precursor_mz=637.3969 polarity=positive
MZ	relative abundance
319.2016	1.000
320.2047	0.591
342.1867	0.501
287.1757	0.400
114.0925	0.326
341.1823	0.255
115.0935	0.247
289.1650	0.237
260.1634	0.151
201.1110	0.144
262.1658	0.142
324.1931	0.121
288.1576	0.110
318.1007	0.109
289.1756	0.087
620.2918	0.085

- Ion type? [2M+H]+
- Which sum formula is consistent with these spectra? C18H26N2O3
- Main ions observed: 319.2016 C18H27N2O3+, 288.1576 C17H22NO3+, 287.1757 C17H23N2O2+, 260.1634 C16H22NO2+, 114.0925 C6H12NO+
- Functional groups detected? amide; methoxy; benzene ring; pyrrolidine
- Connectivity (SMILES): CNC(=O)C1(COC)CCCN1C(=O)CCc1ccccc1C
- MS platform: Bruker timsTOF Pro 2
- Which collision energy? stepped 20/40/60 eV
- CCS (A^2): 240.6
